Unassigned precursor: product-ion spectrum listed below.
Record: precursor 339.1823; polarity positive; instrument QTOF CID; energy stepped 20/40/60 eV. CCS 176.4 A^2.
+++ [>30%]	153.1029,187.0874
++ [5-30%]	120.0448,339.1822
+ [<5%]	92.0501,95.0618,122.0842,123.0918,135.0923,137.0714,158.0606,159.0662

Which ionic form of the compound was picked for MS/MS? [M+H]+
Anyone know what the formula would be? C19H22N4O2
Please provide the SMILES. Cn1nccc1C1OCCC1CNc1ccc2oc(C3CC3)nc2c1
